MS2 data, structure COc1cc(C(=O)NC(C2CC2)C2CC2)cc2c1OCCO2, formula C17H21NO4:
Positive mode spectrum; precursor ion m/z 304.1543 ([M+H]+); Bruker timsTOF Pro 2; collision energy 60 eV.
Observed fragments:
- [65.038,163]
- [67.054,358]
- [77.038,367]
- [79.054,173]
- [81.033,251]
- [94.005,319]
- [95.086,147]
- [107.013,1000]
- [109.029,580]
- [137.024,627]
- [165.055,357]
- [193.050,206]
CCS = 174.7
